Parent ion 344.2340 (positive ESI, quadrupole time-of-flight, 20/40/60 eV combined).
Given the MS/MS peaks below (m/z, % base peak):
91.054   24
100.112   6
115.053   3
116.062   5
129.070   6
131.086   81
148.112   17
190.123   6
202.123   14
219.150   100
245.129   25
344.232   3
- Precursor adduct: [M+H]+
- Assigned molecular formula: C20H29N3O2
- State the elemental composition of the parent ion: C20H30N3O2+
- Top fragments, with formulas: 245.129 C14H17N2O2+; 219.150 C13H19N2O+; 131.086 C10H11+
- Degree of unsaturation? 8
- Enter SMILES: O=C(NCCC(=O)N1CCCC1c1ccccc1)NC1CCCCC1
